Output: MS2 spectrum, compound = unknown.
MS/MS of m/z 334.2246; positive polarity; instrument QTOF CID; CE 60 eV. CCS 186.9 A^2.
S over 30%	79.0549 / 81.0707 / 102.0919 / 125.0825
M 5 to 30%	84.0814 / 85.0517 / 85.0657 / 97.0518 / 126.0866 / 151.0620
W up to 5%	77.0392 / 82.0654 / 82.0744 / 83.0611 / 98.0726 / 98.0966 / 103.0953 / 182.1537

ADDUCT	[M+H]+
FORMULA	C17H27N5O2
SMILES	CC(C)(C)C(=O)NC1CCC(C(=O)Nc2nncn2C2CC2)CC1
